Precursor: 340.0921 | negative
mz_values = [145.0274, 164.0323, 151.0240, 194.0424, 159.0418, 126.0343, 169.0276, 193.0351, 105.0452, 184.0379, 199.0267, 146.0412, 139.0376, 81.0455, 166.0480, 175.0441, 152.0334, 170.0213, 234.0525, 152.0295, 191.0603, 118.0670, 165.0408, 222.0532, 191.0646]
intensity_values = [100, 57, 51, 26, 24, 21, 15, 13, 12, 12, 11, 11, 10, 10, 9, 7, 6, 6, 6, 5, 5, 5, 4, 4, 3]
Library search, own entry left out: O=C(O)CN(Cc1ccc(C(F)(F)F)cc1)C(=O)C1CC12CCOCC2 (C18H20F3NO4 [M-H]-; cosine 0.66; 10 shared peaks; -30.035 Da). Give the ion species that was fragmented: [M-H]-. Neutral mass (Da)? 341.0987. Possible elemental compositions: C11H20ClN3O7 (+1.2 ppm), C15H14F3N3O3 (+1.9 ppm), C12H23NO6S2 (+7.9 ppm); 81 CHNOPSFCl formulas within 10 ppm. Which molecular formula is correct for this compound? C15H14F3N3O3. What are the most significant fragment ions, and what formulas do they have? 194.0424 C10H6F2NO-; 184.0379 C9H5F3N-; 170.0213 C8H3F3N-; 169.0276 C9H4F3-; 159.0418 C8H6F3-; 151.0240 C8H3F2N-; 145.0274 C7H4F3-; 81.0455 C4H5N2-. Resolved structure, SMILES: c1cc(C(=O)N(CC(=O)O)Cc2ccc(C(F)(F)F)cc2)n(C)n1. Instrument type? Bruker timsTOF Pro 2. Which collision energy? 60 eV. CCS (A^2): 176.7.
